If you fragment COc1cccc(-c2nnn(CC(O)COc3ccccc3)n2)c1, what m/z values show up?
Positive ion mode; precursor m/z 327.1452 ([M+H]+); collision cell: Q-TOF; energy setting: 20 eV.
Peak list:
SMALL:
77.039	148.076	161.072	163.087	205.099
MEDIUM:
105.070	107.050	121.065	134.061	135.044	149.072	151.076	179.082	233.104	299.140
LARGE:
133.065	177.078	327.146
